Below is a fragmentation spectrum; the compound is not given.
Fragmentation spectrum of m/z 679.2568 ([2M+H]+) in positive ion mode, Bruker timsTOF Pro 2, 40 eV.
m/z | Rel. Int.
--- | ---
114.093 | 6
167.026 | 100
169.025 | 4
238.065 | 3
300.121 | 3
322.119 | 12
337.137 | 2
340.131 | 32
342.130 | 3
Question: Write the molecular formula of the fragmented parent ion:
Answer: C34H45Cl2N2O8+
Question: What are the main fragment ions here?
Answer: 340.131 C17H23ClNO4+; 322.119 C17H21ClNO3+; 167.026 C9H8ClO+
Question: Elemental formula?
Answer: C17H22ClNO4
Question: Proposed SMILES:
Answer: C(=O)(c1cc(C)c(C)cc1Cl)N(CCC(=O)O)C1CCOCC1
Question: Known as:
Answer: 3-[1-(2-chloro-4,5-dimethylphenyl)-N-(oxan-4-yl)formamido]propanoic acid
